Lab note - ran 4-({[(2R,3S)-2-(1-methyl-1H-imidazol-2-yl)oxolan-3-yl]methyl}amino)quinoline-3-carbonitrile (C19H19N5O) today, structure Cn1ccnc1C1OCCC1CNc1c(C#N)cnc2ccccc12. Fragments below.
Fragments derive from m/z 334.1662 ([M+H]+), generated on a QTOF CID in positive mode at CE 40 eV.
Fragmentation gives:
107.0610 : 2.9 (C6H7N2+)
122.0850 : 10.0 (C7H10N2+)
123.0924 : 19.7 (C7H11N2+)
135.0921 : 19.7 (C8H11N2+)
153.1030 : 52.0 (C8H13N2O+)
165.1031 : 14.5 (C9H13N2O+)
181.0641 : 18.8
182.0717 : 100.0 (C11H8N3+)
